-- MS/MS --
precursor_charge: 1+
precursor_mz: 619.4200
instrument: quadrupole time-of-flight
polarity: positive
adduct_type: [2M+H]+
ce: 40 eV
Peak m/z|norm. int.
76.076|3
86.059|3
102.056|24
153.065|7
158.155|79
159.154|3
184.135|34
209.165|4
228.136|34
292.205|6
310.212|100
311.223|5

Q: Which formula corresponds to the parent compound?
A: C16H27N3O3
Q: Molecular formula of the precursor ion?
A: C32H55N6O6+
Q: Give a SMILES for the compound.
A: CCc1noc(C)c1NC(=O)N(CC(C)O)C1CCCCC1
Q: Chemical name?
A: 1-cyclohexyl-3-(3-ethyl-5-methyl-1,2-oxazol-4-yl)-1-(2-hydroxypropyl)urea
